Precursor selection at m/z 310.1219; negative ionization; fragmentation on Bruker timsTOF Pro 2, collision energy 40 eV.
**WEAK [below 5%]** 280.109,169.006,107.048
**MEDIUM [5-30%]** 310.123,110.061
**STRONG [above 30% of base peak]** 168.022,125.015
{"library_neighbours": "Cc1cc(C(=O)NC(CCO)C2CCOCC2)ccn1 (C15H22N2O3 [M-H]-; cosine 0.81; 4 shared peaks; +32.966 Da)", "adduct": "[M-H]-", "formula": "C16H22ClNO3", "fragments": "168.022 C8H7ClNO-, 125.015 C7H6Cl-, 110.061 C6H8NO-", "groups": "amide; alcohol; benzene ring; aryl chloride", "smiles": "Cc1cc(C(=O)NC(CCO)C2CCOCC2)ccc1Cl", "name": "4-chloro-N-[3-hydroxy-1-(oxan-4-yl)propyl]-3-methylbenzamide"}
